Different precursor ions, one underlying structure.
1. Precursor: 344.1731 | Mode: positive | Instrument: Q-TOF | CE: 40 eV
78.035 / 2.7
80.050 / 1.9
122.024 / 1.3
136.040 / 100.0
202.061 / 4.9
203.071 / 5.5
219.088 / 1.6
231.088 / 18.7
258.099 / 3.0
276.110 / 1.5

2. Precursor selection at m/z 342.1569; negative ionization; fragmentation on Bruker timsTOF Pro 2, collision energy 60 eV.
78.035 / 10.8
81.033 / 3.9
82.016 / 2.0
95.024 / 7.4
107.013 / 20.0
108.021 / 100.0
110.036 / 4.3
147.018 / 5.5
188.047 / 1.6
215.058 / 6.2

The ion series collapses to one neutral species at 343.1658 from 344.1731 as [M+H]+; 343.1642 from 342.1569 as [M-H]-.
Q: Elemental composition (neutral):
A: C17H21N5O3
Q: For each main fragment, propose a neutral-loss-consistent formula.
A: from the [M-H]- precursor, 215.058 C10H7N4O2-, 108.021 C4H2N3O-, 107.013 C6H3O2-, 95.024 C4H3N2O-, 78.035 C5H4N-
Q: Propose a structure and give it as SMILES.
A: COc1ncccc1C(=O)Nc1cnn(CC(=O)NC2CCCC2)c1
